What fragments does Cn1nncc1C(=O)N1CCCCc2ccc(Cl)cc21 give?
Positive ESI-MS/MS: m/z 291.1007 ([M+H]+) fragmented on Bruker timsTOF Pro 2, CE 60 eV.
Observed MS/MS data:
>30%: 166.006 [C8H5ClNO+] 102.034 [C7H4N+]. 5-30%: 138.011 [C7H5ClN+] 162.011 [C9H5ClN+] 111.000 [C6H4Cl+] 130.039. <5%: 75.023 [C6H3+] 111.995 130.066 [C9H8N+] 117.057 [C8H7N+].
